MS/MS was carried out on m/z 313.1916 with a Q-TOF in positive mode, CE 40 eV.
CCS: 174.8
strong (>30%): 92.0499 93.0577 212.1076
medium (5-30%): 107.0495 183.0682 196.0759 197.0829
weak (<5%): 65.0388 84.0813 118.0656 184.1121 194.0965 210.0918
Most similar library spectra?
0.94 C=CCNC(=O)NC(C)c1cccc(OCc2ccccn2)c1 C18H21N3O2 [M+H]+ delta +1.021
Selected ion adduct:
[M+H]+
Which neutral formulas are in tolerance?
C19H24N2O2 (+1.7 ppm), C11H28N4O4S (+3.8 ppm), C18H29ClO2 (-4.1 ppm); 26 CHNOPSFCl formulas within 10 ppm
Identify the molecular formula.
C19H24N2O2
Assign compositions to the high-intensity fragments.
212.1076 C14H14NO+, 210.0918 C14H12NO+, 197.0829 C13H11NO+, 196.0759 C13H10NO+, 183.0682 C12H9NO+, 107.0495 C7H7O+, 93.0577 C6H7N+, 92.0499 C6H6N+
Write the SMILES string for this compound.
CC(NCC1(O)CCC1)c1cccc(OCc2ccccn2)c1
What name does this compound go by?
1-{[(1-{3-[(pyridin-2-yl)methoxy]phenyl}ethyl)amino]methyl}cyclobutan-1-ol
